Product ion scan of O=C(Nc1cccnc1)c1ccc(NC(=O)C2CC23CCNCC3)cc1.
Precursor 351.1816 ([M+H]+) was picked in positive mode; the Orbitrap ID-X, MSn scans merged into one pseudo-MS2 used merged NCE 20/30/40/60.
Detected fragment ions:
**above 30% of base peak** 65.0385 [C5H5+] / 92.0494 [C6H6N+] / 95.0603 [C5H7N2+] / 120.0443 [C7H6NO+] / 214.0977 [C12H12N3O+]
**5-30%** 81.0697 [C6H9+] / 322.1554 [C19H20N3O2+] / 351.1815 [C20H23N4O2+]
